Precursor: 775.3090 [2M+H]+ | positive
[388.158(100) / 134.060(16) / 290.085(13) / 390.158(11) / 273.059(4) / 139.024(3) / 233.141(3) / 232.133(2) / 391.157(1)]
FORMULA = C21H25NO4S
GROUPS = amide, sulfone, alcohol, benzene ring
SMILES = Cc1ccc(S(=O)(=O)Cc2ccc(C(=O)NC3CCC(O)CC3)cc2)cc1
INSTRUMENT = Bruker timsTOF Pro 2
COLLISION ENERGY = stepped 20/40/60 eV
CCS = 288.3
